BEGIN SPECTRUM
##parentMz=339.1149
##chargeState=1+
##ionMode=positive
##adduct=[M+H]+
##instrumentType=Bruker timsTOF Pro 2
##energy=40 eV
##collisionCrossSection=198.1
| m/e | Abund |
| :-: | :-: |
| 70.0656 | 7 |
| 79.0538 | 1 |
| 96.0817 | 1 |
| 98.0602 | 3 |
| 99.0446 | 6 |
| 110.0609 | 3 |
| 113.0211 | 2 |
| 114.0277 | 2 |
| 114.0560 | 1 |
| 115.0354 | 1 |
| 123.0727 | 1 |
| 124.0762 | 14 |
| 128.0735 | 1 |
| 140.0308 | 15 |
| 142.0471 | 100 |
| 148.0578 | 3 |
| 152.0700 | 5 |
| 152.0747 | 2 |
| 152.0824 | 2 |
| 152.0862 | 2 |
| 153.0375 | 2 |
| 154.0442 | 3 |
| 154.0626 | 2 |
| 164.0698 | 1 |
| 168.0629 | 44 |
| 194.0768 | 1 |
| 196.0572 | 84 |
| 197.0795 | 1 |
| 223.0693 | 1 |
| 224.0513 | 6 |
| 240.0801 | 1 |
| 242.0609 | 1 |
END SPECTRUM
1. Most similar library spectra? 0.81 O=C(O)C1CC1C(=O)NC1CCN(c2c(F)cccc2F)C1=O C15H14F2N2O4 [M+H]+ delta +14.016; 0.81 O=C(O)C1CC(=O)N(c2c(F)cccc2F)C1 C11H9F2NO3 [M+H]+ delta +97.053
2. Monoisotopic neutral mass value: 338.1078
3. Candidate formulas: C16H16F2N2O4 (-0.6 ppm), C11H19F5N2O2S (-3.3 ppm), C14H24ClFN2S2 (+6.7 ppm); 84 CHNOPSFCl formulas within 10 ppm
4. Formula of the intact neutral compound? C16H16F2N2O4
5. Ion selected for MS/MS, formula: C16H17F2N2O4+
6. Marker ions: 70.0656 = pyrrolinium (proline/pyrrolidine immonium)
7. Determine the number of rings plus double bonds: 9
8. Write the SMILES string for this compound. N(C(=O)C1CC(=O)N(c2cc(F)cc(F)c2)C1)C1(C(=O)O)CCC1
9. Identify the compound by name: 1-[1-(3,5-difluorophenyl)-5-oxopyrrolidine-3-amido]cyclobutane-1-carboxylic acid
